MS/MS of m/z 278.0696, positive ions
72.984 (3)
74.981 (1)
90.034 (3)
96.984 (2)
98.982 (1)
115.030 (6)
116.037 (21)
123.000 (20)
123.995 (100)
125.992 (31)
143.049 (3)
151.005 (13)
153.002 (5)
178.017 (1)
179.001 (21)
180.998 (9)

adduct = [M+H]+
candidate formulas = C8H9F2N5O4 (+0.2 ppm), C13H12ClN3O2 (+1.9 ppm), C11H11N5O2S (-3.7 ppm), C7H14ClF2N3O4 (-6.4 ppm), C8H18ClFNO4P (-8.2 ppm); 38 CHNOPSFCl formulas within 10 ppm
formula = C13H12ClN3O2
fragments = 179.001 C8H4ClN2O+; 151.005 C7H4ClN2+; 116.037 C7H4N2+
smiles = O=C(c1n[nH]c2ccc(Cl)cc12)N1C2COCC1C2
instrument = Bruker timsTOF Pro 2
collision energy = 60 eV
ccs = 160.1
